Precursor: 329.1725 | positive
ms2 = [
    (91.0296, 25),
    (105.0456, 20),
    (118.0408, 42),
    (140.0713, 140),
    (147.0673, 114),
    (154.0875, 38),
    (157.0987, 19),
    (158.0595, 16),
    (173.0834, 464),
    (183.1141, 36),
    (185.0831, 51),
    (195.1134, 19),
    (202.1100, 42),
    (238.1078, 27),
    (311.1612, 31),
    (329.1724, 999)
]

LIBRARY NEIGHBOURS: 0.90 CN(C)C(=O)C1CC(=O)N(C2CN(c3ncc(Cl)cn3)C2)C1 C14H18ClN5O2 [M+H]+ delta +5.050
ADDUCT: [M+H]+
CANDIDATE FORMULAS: C16H20N6O2 (+1.4 ppm), C13H21FN6O3 (-2.1 ppm), C13H30ClN2O3P (-9.2 ppm); 44 CHNOPSFCl formulas within 10 ppm
FORMULA: C16H20N6O2
SMILES: Cc1cc(C#N)nc(N2CC(N3CC(C(=O)N(C)C)CC3=O)C2)n1
INSTRUMENT: Bruker timsTOF Pro 2
COLLISION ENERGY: stepped 20/40/60 eV
CCS: 171.6
